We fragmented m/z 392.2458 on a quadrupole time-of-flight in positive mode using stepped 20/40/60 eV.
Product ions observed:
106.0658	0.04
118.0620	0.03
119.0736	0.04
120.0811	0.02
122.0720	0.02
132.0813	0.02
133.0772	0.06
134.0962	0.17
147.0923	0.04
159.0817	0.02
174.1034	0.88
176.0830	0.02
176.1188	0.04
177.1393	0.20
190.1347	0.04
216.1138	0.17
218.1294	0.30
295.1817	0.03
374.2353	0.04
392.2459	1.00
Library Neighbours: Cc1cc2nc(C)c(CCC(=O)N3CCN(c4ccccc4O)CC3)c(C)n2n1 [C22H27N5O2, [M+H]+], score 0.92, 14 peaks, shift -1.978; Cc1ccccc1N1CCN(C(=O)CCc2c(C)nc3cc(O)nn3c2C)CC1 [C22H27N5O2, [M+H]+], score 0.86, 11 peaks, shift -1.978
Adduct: [M+H]+
Candidate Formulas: C23H29N5O (+3.4 ppm), C19H34FNO6 (+3.9 ppm), C19H35ClFN3O2 (-4.2 ppm), C15H33N7O3S (+5.0 ppm), C21H39Cl2NO (-6.0 ppm); 34 CHNOPSFCl formulas within 10 ppm
Formula: C23H29N5O
Precursor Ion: C23H30N5O+
Groups: amide; aniline nitrogen; benzene ring; piperazine; pyrazole; pyrimidine
Smiles: Cc1cc2nc(C)c(CCC(=O)N3CCN(c4ccccc4C)CC3)c(C)n2n1
